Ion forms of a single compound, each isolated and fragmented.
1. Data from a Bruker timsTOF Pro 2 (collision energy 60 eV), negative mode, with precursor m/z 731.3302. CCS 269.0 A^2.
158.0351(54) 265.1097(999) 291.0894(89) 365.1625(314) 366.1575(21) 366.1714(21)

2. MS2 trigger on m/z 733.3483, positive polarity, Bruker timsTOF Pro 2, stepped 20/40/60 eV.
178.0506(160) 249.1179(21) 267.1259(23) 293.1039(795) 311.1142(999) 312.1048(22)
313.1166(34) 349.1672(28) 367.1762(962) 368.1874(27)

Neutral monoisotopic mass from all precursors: 366.1687 from 731.3302 as [2M-H]-; 366.1705 from 733.3483 as [2M+H]+.
Candidate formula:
C20H22N4O3
Annotate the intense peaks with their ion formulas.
from the [2M-H]- precursor, 365.1625 C20H21N4O3-, 291.0894 C16H11N4O2-, 265.1097 C15H13N4O-, 158.0351 C8H4N3O-
Predicted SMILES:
CC(C)(C)OC(=O)NCc1ccc(C(=O)Nc2cccc3cn[nH]c23)cc1
